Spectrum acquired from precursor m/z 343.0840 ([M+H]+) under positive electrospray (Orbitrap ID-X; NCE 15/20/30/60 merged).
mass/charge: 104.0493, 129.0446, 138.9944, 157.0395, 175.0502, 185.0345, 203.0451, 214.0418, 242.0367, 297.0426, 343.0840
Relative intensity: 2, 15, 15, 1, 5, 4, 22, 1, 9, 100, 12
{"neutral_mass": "342.0771", "precursor_ion": "C18H16ClN2O3+", "fragments": "297.0426 C16H10ClN2O2+; 203.0451 C10H7N2O3+; 175.0502 C9H7N2O2+; 138.9944 C7H4ClO+; 129.0446 C8H5N2+", "neutral_losses": "C2H6O (ethanol) to 297.0426", "formula": "C18H15ClN2O3", "rdbe": "12", "groups": "ester, ketone, aniline nitrogen, benzene ring, pyridine, aryl chloride", "smiles": "CCOC(=O)c1c(N)c(C(=O)c2ccc(Cl)cc2)n2ccccc12"}
